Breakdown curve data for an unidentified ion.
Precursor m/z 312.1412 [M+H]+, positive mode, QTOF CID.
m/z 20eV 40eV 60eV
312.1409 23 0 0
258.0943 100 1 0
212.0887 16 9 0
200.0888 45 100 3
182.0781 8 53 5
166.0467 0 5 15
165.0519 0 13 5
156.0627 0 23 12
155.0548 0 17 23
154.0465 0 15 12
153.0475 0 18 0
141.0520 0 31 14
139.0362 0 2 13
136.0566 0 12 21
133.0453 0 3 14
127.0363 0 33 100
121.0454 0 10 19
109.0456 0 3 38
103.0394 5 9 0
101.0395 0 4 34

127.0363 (C7H5F2+) becomes the base peak at high energy, while 258.0943 (C12H14F2NO3+) holds that role at low energy.
Question: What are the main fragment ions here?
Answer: 258.0943 C12H14F2NO3+, 212.0887 C11H12F2NO+, 200.0888 C10H12F2NO+, 182.0781 C10H10F2N+, 166.0467 C9H6F2N+, 165.0519 C10H7F2+, 156.0627 C8H8F2N+, 155.0548 C8H7F2N+
Question: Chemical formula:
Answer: C16H19F2NO3
Question: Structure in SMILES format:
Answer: O=C(COCC1CC1)N1CCOC(c2ccc(F)cc2F)C1
